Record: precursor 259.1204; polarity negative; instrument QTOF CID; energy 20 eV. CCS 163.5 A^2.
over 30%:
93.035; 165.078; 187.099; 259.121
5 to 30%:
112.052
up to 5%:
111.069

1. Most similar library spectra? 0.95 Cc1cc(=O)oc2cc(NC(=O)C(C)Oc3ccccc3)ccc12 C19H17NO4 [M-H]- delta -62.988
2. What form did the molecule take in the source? [M-H]-
3. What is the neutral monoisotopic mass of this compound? 260.1273
4. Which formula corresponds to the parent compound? C13H16N4O2
5. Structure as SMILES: Cc1nc(NC(=O)C(C)Oc2ccccc2)n(C)n1
6. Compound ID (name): N-(1,3-dimethyl-1H-1,2,4-triazol-5-yl)-2-phenoxypropanamide
